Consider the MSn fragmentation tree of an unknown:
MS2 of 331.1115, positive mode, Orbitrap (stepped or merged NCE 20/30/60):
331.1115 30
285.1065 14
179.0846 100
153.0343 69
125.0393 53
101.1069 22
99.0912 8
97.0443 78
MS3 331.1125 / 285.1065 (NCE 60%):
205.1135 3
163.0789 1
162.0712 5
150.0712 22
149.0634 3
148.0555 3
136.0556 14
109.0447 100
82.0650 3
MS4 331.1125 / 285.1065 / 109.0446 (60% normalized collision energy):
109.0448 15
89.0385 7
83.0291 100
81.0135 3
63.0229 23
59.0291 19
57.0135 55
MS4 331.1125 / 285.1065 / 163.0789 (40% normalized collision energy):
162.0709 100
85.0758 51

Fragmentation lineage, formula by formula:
C14H20FN2O4S+, minus CH2O2 gives C13H18FN2O2S+, minus C6H12N2O2S gives C7H6F+
Selected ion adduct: [M+H]+. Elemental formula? C14H19FN2O4S. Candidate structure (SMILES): CS(=O)(=O)N1CCCN(C(C(=O)O)c2ccc(F)cc2)CC1.
